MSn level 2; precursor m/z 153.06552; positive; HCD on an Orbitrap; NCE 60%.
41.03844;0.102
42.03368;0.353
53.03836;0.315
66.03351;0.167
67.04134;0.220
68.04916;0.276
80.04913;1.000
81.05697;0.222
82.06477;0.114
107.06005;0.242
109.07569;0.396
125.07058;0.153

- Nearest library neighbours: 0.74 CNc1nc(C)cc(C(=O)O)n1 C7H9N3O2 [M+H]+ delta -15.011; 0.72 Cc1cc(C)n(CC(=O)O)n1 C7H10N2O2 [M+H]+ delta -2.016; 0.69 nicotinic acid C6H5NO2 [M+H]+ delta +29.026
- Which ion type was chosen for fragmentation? [M+H]+
- Candidate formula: C7H8N2O2
- Product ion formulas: 125.07058 C6H9N2O+, 109.07569 C6H9N2+, 107.06005 C6H7N2+
- Enter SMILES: c1(C(=O)O)cc(C)nnc1C
- Structure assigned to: 3,6-dimethylpyridazine-4-carboxylic acid
